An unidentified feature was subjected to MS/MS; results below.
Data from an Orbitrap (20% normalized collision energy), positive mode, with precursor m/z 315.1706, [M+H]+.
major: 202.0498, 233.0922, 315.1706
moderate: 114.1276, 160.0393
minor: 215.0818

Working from [M+H]+: M = 315.1706 - 1.0073 = 314.1633 Da.
Note: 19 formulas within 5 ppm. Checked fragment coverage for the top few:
C10H24ClFN6O2 0.0 ppm, 92%
C9H24FN6O3P +0.5 ppm, 92%
C18H22N2O3 +0.9 ppm, 100%
C11H22N8OS -1.3 ppm, 92%
C8H20F2N8O3 +2.2 ppm, 92%
Highest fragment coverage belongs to C18H22N2O3, which deviates by +0.9 ppm and has RDBE 9.
Assign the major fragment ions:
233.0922 C12H13N2O3+, loss of C6H10
202.0498 C11H8NO3+, loss of C7H15N
160.0393 C9H6NO2+, loss of C9H17NO
114.1276 C7H16N+, loss of C11H7NO3
Product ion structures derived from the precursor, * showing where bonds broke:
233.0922 *N(C)C(=O)CCN1C(=O)c2ccccc2C1=O
202.0498 *C(=O)CCN1C(=O)c2ccccc2C1=O
160.0393 *CN1C(=O)c2ccccc2C1=O
114.1276 *N(C)C1CCCCC1
The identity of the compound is CN(C(=O)CCN1C(=O)c2ccccc2C1=O)C1CCCCC1, formula C18H22N2O3.
